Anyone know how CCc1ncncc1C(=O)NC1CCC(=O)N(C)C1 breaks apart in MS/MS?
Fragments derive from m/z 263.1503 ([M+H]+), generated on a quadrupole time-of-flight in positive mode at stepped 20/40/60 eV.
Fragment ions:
| Mass | Relative | Annotation |
| ----- | ----- | ----- |
| 135.056 | 1.00 | C7H7N2O+ |
| 263.151 | 0.44 | C13H19N4O2+ |
| 107.061 | 0.30 | C6H7N2+ |
| 232.108 | 0.26 | C12H14N3O2+ |
| 80.050 | 0.19 | C5H6N+ |
| 130.086 | 0.17 |  |
| 99.044 | 0.08 |  |
| 112.076 | 0.08 | C6H10NO+ |
| 79.029 | 0.06 | C4H3N2+ |
| 129.103 | 0.04 | C6H13N2O+ |
| 245.139 | 0.03 | C13H17N4O+ |
| 71.049 | 0.03 | C4H7O+ |
| 108.045 | 0.03 | C6H6NO+ |
| 219.113 | 0.03 | C12H15N2O2+ |
